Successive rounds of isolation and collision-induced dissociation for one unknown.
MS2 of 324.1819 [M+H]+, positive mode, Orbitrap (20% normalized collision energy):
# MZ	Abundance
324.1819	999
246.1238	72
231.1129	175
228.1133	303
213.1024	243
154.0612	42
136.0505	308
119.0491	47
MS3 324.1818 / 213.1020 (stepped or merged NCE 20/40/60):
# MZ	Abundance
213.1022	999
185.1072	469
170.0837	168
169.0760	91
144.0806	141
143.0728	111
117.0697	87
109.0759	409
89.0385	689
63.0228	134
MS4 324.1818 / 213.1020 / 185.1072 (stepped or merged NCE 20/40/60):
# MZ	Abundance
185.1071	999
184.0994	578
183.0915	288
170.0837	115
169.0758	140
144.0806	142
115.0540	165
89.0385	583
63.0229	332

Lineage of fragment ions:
C18H22N5O+, minus C5H9N3 gives C13H13N2O+, minus CO gives C12H13N2+
Formula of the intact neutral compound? C18H21N5O. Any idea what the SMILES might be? c1ccc(Cn2nc(C)cc2C)cc1C(=O)Nc1c(C)n[nH]c1C.
